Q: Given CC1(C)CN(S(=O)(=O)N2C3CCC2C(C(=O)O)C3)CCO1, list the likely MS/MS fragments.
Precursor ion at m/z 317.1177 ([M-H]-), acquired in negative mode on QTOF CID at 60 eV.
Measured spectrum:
63.962 234 O2S-
77.966 191 NO2S-
77.978 999 CH2O2S-
78.973 244 HNO2S-
79.981 145 H2NO2S-
104.989 701 C2H3NO2S-
121.008 91 C2H5N2O2S-
122.061 20 C7H8NO-
140.072 22 C7H10NO2-
147.024 56
160.043 79 C6H10NO2S-
178.054 57 C6H12NO3S-
193.064 67 C6H13N2O3S-
201.070 61 C8H13N2O2S-
219.081 775 C8H15N2O3S-
CCS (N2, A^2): 169.1
